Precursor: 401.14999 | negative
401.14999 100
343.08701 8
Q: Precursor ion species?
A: [M-H]-
Q: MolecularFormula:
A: C19H23ClN6O2
Q: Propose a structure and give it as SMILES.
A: Cn1c(CN2CCC(C3(C)NC(=O)NC3=O)CC2)nnc1-c1ccc(Cl)cc1
Q: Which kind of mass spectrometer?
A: Orbitrap ID-X
Q: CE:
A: NCE 20%
